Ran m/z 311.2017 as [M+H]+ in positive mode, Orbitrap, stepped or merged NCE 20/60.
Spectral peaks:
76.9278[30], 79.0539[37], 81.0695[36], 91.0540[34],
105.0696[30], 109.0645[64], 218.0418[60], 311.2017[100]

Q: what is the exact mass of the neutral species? 310.1933. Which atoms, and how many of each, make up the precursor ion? C21H27O2+. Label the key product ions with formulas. 109.0645 C7H9O+, 105.0696 C8H9+, 91.0540 C7H7+, 81.0695 C6H9+, 79.0539 C6H7+. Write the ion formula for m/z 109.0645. C7H9O+. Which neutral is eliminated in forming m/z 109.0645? C14H18O. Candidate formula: C21H26O2. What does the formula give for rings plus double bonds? 9. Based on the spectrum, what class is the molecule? Steroids and steroid derivatives / Estrane steroids. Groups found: ketone, alcohol, alkyne, steroid-type tetracycle. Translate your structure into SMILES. C#CC1(O)C=CC2C3CCC4=CC(=O)CCC4C3CCC21CC. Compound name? Gestodene.
